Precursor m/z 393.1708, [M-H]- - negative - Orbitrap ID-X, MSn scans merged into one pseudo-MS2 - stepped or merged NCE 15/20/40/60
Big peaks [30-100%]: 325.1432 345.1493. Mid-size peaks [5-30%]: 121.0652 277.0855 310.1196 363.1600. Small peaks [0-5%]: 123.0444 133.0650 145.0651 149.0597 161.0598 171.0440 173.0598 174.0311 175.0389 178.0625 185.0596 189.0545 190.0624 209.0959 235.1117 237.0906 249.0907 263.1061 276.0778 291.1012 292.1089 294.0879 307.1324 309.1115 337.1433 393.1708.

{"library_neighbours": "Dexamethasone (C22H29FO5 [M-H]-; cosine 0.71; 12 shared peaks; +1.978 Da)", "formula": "C21H27FO6", "fragments": "363.1600 C20H24FO5-, 345.1493 C20H22FO4-, 325.1432 C20H21O4-", "groups": "ketone, alcohol, steroid-type tetracycle", "smiles": "CC12C=CC(=O)C=C1CCC1C3CC(O)C(O)(C(=O)CO)C3(C)CC(O)C12F", "name": "triamcinolone"}
